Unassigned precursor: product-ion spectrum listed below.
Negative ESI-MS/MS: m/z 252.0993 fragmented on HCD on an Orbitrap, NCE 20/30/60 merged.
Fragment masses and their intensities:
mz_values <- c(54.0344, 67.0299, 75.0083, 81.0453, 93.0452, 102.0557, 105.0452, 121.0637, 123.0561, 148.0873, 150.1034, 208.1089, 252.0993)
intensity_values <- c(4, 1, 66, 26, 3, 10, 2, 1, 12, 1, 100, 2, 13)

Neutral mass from [M-H]-: 252.0993 + 1.0073 = 253.1066 Da.
7 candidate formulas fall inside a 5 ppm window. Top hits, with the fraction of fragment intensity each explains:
C11H15N3O4 +1.3 ppm, 99%
C9H17F2N3OS +2.1 ppm, 64%
C8H16FN3O5 -3.2 ppm, 47%
No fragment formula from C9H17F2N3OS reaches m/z 75.0083, yet C11H15N3O4 explains it as C2H3O3-.
Top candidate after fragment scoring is C11H15N3O4 at +1.3 ppm with RDBE 6.
My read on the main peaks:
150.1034 C8H12N3-, loss of C3H2O4
123.0561 C6H7N2O-, loss of C5H7NO3
102.0557 C4H8NO2-, loss of C7H6N2O2
81.0453 C4H5N2-, loss of C7H9NO4
75.0083 C2H3O3-, loss of C9H11N3O
54.0344 C3H4N-, loss of C8H10N2O4
The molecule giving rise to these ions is CCN1C(=O)COC(C(=O)O)C1c1ccnn1C (C11H15N3O4).
Stereochemical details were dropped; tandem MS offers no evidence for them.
